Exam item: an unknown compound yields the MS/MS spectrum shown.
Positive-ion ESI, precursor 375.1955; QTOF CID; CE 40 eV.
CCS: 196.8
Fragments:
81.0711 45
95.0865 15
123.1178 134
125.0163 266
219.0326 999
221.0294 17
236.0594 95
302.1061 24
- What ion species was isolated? [M+H]+
- Neutral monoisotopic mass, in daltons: 374.1873
- Precursor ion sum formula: C20H28ClN4O+
- Peak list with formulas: 219.0326 C11H8ClN2O+; 125.0163 C7H6Cl+; 123.1178 C9H15+
- formula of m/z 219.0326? C11H8ClN2O+
- Neutral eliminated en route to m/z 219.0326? C9H20N2
- Which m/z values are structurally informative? 125.0163 = chlorobenzyl
- Elemental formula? C20H27ClN4O
- double_bond_equivalents: 9
- What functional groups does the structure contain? amide; secondary amine; benzene ring; piperidine; pyrazole; aryl chloride
- Which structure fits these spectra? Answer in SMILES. CC1(C)CC(NC(=O)c2cnn(Cc3ccccc3Cl)c2)CC(C)(C)N1
- Identify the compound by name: 1-[(2-chlorophenyl)methyl]-N-(2,2,6,6-tetramethylpiperidin-4-yl)-1H-pyrazole-4-carboxamide
